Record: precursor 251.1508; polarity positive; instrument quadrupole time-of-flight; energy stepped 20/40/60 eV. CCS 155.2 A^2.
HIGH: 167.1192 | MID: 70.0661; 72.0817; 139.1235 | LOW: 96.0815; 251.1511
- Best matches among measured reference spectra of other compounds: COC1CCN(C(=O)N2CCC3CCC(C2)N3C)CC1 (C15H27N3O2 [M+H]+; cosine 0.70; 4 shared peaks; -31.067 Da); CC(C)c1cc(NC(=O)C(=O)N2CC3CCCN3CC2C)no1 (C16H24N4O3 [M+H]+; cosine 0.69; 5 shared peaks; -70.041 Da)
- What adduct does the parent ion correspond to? [M+H]+
- Formulas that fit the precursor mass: C12H18N4O2 (+2.2 ppm), C12H26OS2 (+4.1 ppm), C11H23ClN2O2 (-5.1 ppm); 7 CHNOPSFCl formulas within 10 ppm
- Formula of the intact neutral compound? C12H18N4O2
- Fragment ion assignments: 167.1192 C9H15N2O+; 139.1235 C8H15N2+; 72.0817 C4H10N+; 70.0661 C4H8N+
- Indicative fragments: 70.0661 = pyrrolinium (proline/pyrrolidine immonium)
- Which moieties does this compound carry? lactam; tertiary amine
- What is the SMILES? C=CCN1CCC(N(C)Cc2nnc(C)o2)C1=O
